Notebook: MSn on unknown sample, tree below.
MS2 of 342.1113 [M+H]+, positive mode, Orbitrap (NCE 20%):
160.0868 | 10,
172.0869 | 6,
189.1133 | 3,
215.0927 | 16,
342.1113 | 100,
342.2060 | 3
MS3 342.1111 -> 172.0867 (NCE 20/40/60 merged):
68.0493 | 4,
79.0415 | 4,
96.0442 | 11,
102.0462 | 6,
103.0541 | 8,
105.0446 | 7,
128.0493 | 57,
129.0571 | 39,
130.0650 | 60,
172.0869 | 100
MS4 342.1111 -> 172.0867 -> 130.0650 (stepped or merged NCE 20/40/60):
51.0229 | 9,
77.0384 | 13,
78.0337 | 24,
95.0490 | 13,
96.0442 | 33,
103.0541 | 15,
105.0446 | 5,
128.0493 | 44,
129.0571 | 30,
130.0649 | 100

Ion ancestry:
C17H17ClN5O+ -(C7H7ClN2O)-> C10H10N3+ -(CH2N2)-> C9H8N+
Empirical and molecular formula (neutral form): C17H16ClN5O. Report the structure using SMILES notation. N(C(=O)NCc1cc(-c2ccccn2)nn1C)c1ccccc1Cl.
